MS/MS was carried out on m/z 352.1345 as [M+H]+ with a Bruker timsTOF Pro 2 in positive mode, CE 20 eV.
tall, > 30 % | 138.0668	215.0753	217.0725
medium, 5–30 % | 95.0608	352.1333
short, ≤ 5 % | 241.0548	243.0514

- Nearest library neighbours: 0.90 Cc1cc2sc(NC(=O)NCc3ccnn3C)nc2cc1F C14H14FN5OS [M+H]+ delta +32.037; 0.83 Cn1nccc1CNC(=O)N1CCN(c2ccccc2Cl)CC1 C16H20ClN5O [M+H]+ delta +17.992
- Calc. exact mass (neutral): 351.1262
- Candidate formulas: C15H24Cl2FN3O (-2.3 ppm), C16H19ClFN5O (+2.9 ppm), C11H22ClN7O2S (+8.0 ppm); 75 CHNOPSFCl formulas within 10 ppm
- Suggest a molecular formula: C16H19ClFN5O
- Annotated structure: Cc1cc(CNC(=O)N2CCN(c3ccc(F)cc3Cl)CC2)n[nH]1
- Identify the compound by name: 4-(2-chloro-4-fluorophenyl)-N-[(3-methyl-1H-pyrazol-5-yl)methyl]piperazine-1-carboxamide
